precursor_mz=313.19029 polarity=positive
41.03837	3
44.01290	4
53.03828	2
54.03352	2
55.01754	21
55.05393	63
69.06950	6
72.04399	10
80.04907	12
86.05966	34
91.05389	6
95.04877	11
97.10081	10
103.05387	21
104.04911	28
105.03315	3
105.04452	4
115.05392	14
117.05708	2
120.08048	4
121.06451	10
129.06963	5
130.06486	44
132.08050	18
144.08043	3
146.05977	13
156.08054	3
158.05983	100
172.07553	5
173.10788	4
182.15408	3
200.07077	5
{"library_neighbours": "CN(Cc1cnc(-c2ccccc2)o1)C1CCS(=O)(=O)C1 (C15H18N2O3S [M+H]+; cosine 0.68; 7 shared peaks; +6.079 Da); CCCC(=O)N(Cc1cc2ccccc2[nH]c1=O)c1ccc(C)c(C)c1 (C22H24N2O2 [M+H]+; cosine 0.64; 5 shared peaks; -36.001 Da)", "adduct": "[M+H]+", "neutral_mass": "312.1838", "formula": "C19H24N2O2", "fragments": "158.05983 C10H8NO+, 130.06486 C9H8N+, 86.05966 C4H8NO+, 55.05393 C4H7+, 55.01754 C3H3O+", "smiles": "N(CC1CCCCC1)C(=O)CCc1conc1-c1ccccc1", "name": "N-(CYCLOHEXYLMETHYL)-3-(3-PHENYL-1,2-OXAZOL-4-YL)PROPANAMIDE", "instrument": "Orbitrap ID-X", "collision_energy": "NCE 60%"}
